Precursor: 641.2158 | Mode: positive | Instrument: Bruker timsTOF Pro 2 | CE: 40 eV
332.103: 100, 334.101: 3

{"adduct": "[2M+Na]+", "formula": "C16H20ClNO3"}
